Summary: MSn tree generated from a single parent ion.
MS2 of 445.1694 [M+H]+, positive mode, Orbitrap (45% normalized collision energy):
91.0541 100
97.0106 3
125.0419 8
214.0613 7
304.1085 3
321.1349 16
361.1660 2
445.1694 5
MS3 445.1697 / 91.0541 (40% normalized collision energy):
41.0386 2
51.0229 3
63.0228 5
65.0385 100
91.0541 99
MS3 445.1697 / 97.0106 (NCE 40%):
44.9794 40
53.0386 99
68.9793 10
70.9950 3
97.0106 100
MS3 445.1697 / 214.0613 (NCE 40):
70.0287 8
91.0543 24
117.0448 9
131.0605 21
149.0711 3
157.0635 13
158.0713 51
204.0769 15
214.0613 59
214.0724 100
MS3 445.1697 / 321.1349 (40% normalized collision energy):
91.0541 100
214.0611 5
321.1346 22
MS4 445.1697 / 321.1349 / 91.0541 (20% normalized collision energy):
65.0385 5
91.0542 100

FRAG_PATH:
C25H25N4O2S+, minus C18H18N4O2S gives C7H7+
C25H25N4O2S+, minus C20H20N4O2 gives C5H5S+
C25H25N4O2S+, minus C14H17NS gives C11H8N3O2+
C25H25N4O2S+, minus C7H8S gives C18H17N4O2+, minus C11H10N4O2 gives C7H7+
What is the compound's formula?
C25H24N4O2S
Resolved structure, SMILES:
CCC(NC(=O)c1ccc2c(c1)nc1n2CCN(Cc2ccccc2)C1=O)c1cccs1
